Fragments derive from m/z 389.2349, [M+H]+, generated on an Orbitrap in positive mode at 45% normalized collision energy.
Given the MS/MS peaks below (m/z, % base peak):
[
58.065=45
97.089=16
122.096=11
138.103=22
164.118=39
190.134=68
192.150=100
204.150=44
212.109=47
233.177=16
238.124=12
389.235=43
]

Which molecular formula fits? C21H29FN4O2
SMILES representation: OC(COc1ccccc1F)CN1CCCC(c2nnc3n2CCCCC3)C1
